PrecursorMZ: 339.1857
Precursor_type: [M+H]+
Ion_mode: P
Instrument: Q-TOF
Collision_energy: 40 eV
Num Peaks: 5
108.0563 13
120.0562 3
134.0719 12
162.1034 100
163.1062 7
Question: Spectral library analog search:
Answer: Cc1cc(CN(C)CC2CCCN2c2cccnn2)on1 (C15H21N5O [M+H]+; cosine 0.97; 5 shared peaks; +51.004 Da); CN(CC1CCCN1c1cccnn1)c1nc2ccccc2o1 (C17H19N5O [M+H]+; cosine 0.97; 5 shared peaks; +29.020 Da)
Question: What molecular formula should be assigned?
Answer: C16H26N4O2S
Question: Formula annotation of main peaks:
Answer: 162.1034 C9H12N3+, 134.0719 C7H8N3+, 120.0562 C6H6N3+, 108.0563 C5H6N3+
Question: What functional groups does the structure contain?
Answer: sulfone, secondary amine, piperidine
Question: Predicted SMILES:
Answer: CS(=O)(=O)C1CCCCC1NC1CCCN(c2cccnn2)C1
